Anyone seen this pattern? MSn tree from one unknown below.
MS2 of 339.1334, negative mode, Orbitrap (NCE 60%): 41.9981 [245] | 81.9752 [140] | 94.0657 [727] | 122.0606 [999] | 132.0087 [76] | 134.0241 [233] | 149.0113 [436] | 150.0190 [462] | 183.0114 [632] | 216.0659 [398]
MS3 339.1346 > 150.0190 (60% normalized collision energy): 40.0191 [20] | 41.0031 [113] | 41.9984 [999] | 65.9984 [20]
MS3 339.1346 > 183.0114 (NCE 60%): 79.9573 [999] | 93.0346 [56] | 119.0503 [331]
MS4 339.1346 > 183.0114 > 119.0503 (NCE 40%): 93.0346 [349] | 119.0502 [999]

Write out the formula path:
C19H19N2O4- -(C12H15NO)-> C7H4NO3-
- What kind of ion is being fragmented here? [M-H]-
- Chemical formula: C19H20N2O4
- In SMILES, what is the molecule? CCc1cc(C(=O)Nc2ccc3c(c2)OC2(CCCC2)O3)cc(=O)[nH]1
